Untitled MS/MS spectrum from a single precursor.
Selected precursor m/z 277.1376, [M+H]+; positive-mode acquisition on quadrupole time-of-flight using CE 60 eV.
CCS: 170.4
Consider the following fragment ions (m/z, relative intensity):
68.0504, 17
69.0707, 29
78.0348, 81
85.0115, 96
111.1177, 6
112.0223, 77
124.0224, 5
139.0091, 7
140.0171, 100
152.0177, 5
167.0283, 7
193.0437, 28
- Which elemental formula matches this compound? C15H20N2OS
- Structure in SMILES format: Cc1cc2c(=O)[nH]c(C3CCCC(C)(C)C3)nc2s1
- What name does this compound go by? 2-(3,3-dimethylcyclohexyl)-6-methyl-3H,4H-thieno[2,3-d]pyrimidin-4-one
